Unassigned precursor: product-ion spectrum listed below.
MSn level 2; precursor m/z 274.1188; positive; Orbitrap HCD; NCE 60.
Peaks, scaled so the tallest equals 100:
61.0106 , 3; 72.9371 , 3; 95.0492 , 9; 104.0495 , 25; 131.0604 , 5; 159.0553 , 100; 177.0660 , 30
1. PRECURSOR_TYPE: [M+H]+
2. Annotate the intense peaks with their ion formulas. 159.0553 C9H7N2O+, 131.0604 C8H7N2+
3. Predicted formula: C14H15N3O3
4. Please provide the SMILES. Cn1nc(C(=O)N2CCC(C(=O)O)C2)c2ccccc21
